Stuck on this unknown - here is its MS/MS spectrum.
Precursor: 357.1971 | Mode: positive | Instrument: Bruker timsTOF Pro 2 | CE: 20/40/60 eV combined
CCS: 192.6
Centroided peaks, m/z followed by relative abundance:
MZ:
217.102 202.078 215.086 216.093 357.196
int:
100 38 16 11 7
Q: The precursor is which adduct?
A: [M+H]+
Q: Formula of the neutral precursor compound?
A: C24H24N2O
Q: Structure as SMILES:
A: O=C(NC(c1ccccc1)c1cccc2ccccc12)C1CC12CCNC2
